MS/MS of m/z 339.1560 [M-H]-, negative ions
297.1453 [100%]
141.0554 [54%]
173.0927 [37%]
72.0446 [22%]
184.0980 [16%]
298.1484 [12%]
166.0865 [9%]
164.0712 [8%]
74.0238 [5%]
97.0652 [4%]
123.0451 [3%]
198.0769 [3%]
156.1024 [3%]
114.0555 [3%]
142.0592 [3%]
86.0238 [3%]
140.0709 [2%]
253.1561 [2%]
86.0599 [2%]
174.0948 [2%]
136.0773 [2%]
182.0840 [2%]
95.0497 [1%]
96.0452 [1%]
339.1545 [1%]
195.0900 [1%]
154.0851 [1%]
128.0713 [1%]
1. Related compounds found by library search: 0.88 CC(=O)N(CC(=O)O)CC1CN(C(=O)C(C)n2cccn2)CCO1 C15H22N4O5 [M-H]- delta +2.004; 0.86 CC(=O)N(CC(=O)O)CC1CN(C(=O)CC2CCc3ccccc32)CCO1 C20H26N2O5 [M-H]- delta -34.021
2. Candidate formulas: C16H24N2O6 (-0.5 ppm), C19H23F3O2 (-5.1 ppm), C15H33O2PS2 (-7.9 ppm); 45 CHNOPSFCl formulas within 10 ppm
3. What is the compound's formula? C16H24N2O6
4. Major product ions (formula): 297.1453 C14H21N2O5-, 173.0927 C7H13N2O3-, 141.0554 C7H9O3-
5. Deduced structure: CC(=O)N(CC(=O)O)CC1CN(C(=O)C2CC3CCC2O3)CCO1
6. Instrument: Bruker timsTOF Pro 2
7. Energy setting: 40 eV
8. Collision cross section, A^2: 190.1
